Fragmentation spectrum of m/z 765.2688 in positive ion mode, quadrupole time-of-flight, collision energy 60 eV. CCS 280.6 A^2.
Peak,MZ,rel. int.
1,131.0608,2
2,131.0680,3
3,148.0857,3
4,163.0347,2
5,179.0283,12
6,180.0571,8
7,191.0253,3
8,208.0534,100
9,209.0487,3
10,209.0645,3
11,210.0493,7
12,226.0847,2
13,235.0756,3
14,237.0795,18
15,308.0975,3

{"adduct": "[2M+H]+", "formula": "C19H19ClN6O", "smiles": "c1cc(Cl)ccc1C1CNCC1C(=O)NCc1nnnn1-c1ccccc1"}
